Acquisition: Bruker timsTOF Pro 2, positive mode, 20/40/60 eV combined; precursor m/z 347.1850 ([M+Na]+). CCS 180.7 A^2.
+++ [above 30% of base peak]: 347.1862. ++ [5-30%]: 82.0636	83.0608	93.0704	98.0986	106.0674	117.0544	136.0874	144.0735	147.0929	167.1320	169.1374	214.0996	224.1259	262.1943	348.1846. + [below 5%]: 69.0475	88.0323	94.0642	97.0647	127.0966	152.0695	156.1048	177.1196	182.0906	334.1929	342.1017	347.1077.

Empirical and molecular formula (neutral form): C19H24N4O. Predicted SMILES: Cc1cccc(NCC2CCN(Cc3cccc(C(N)=O)c3)C2)n1.
